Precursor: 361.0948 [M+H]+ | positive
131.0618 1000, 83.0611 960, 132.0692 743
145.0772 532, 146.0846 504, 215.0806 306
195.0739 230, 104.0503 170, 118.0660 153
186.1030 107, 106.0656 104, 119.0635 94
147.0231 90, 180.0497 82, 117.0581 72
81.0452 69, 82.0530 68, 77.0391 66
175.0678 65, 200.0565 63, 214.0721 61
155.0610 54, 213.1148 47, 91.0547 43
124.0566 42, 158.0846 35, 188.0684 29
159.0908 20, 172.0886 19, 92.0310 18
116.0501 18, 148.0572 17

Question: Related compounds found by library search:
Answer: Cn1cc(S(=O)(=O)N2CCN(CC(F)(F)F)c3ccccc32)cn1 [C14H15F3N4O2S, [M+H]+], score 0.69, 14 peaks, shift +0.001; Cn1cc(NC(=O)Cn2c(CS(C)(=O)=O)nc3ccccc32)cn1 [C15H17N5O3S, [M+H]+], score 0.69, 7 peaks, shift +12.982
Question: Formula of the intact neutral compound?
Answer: C14H15F3N4O2S
Question: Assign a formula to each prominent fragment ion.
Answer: 106.0656 C7H8N+, 83.0611 C4H7N2+, 82.0530 C4H6N2+, 81.0452 C4H5N2+, 77.0391 C6H5+
Question: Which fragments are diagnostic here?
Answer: 77.0391 = phenyl
Question: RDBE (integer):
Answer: 8
Question: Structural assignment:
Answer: Cn1cnc(S(=O)(=O)N2CCN(CC(F)(F)F)c3ccccc32)c1
Question: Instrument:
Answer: Bruker timsTOF Pro 2
Question: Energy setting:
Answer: 60 eV
Question: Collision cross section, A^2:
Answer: 166.4
